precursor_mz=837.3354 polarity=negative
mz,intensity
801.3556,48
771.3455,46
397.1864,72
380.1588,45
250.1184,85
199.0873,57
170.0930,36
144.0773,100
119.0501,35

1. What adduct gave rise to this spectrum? [M+Cl]-
2. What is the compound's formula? C40H50N8O10
3. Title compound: Dermorphin
4. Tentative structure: CC(NC(=O)C(N)Cc1ccc(O)cc1)C(=O)NC(Cc1ccccc1)C(=O)NCC(=O)NC(Cc1ccc(O)cc1)C(=O)N1CCCC1C(=O)NC(CO)C(N)=O
5. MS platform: Orbitrap ID-X
6. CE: merged NCE 20/30/60
